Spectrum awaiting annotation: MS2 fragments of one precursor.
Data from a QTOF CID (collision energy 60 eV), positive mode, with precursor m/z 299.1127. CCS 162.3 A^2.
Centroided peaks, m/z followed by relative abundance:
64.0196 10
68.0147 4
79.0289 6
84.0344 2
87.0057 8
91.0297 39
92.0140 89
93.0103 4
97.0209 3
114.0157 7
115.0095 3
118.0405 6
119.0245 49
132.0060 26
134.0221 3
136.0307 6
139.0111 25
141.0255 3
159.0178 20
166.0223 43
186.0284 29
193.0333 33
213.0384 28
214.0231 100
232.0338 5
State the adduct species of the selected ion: [M+H-H2O]+. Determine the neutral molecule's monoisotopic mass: 316.1147. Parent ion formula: C13H14F3N4O+. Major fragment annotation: 214.0231 C8H3F3N3O+, 213.0384 C8H4F3N4+, 186.0284 C7H3F3N3+, 118.0405 C6H4N3+, 68.0147 C3H2NO+. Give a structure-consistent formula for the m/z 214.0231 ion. C8H3F3N3O+. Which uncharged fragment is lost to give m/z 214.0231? C5H11N. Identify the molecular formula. C13H15F3N4O2. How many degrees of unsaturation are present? 7. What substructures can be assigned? amide, alcohol, imidazole, trifluoromethyl. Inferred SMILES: CC(C)C(CO)NC(=O)c1nc(C(F)(F)F)n2ccncc12.
